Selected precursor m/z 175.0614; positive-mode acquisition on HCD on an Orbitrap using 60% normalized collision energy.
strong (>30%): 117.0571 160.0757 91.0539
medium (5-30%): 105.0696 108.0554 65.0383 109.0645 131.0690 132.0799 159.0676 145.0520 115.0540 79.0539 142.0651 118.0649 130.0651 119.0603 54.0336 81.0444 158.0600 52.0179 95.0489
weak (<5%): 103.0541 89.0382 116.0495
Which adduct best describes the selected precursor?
[M+H-H2O]+
What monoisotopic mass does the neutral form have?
192.0647
Formulas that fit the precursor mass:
C8H8N4O2 (-0.2 ppm), C8H16OS2 (+2.2 ppm)
What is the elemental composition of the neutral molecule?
C8H8N4O2
